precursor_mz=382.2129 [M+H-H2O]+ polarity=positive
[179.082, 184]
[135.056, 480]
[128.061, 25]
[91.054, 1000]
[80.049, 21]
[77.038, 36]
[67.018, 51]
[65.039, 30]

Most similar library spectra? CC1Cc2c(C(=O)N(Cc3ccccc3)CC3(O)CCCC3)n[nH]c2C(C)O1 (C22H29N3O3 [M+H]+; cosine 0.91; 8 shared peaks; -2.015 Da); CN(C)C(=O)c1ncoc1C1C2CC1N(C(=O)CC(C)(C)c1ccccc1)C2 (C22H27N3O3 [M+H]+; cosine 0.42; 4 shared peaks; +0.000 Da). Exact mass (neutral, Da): 399.2158. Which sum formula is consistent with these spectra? C22H29N3O4. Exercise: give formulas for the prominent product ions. 179.082 C9H11N2O2+; 135.056 C7H7N2O+; 91.054 C7H7+. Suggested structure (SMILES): CC1Cc2c(C(=O)N(Cc3ccccc3)CC3(O)CCOCC3)n[nH]c2C(C)O1. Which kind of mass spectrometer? Bruker timsTOF Pro 2. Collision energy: 60 eV. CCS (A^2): 195.2.
